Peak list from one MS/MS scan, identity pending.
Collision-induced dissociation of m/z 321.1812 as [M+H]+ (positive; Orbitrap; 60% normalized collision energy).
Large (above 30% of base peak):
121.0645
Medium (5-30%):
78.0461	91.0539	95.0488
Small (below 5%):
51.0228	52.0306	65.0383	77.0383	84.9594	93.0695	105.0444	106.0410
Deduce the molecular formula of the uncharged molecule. C17H24N2O4
Any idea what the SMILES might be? COc1ccc(COCC(=O)N2CCCC2C(=O)N(C)C)cc1
